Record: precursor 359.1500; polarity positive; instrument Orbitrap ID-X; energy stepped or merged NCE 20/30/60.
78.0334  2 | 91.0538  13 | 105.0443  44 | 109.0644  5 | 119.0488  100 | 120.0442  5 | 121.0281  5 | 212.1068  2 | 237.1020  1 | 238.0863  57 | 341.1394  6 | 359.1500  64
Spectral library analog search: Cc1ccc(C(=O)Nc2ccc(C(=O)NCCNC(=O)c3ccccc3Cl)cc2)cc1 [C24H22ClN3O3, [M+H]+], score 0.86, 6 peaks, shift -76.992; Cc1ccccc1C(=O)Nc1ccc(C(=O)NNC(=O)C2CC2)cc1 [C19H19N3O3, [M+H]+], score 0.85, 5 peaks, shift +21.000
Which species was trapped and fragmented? [M+H]+
Mass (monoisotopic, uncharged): 358.1430
Write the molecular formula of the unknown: C21H18N4O2
Which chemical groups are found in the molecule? amide; benzene ring; pyridine
Compound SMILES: Cc1cccc(C(=O)Nc2ccc(C(=O)NN=Cc3cccnc3)cc2)c1
